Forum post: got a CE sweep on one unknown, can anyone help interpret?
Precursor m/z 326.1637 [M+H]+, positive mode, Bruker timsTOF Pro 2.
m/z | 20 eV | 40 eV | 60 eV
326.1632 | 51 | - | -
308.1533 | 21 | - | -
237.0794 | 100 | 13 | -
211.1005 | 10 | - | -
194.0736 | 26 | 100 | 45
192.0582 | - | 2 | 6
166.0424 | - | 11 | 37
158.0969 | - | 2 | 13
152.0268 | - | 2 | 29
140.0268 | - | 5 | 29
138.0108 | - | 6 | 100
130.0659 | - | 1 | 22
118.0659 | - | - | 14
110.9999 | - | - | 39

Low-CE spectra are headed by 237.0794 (C12H14ClN2O+); high-CE spectra are headed by 138.0108 (C7H5ClN+).
1. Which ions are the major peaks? 308.1533 C16H23ClN3O+, 237.0794 C12H14ClN2O+, 211.1005 C11H16ClN2+, 194.0736 C11H13ClN+, 166.0424 C9H9ClN+, 158.0969 C11H12N+, 152.0268 C8H7ClN+, 140.0268 C7H7ClN+
2. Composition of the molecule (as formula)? C16H24ClN3O2
3. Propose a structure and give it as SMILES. c1ccc(Cl)c(N2CCCC(NC(=O)NCC(C)(C)O)C2)c1
4. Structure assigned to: 1-[1-(2-chlorophenyl)piperidin-3-yl]-3-(2-hydroxy-2-methylpropyl)urea
